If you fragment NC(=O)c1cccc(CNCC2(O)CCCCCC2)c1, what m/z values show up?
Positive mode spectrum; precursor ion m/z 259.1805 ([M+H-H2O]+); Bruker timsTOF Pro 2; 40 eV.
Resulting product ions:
strong (>30%): 79.056 [C6H7+] 106.068 134.060 [C8H8NO+]
medium (5-30%): 91.054 [C7H7+]
weak (<5%): 89.039 [C7H5+]
CCS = 172.9
